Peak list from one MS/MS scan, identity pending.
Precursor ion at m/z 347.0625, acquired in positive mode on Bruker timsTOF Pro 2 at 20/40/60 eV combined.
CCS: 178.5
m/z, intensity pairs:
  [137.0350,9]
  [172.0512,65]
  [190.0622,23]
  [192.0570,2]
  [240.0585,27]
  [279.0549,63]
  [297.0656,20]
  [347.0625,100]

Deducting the [M+H]+ adduct from the precursor gives 347.0625 - 1.0073 = 346.0552 Da.
Elemental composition C12H12F2N4O4S (+1.4 ppm, RDBE 8), picked from 125 formulas within 10 ppm.
Annotated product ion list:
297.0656 C11H13N4O4S+, loss of CF2
279.0549 C11H11N4O3S+, loss of CH2F2O
240.0585 C10H8F2N3O2+, loss of C2H5NO2S
Output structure CN1CCC(c2nc(-c3ccnc(OC(F)F)c3)no2)S1(=O)=O, formula C12H12F2N4O4S.
Stereochemical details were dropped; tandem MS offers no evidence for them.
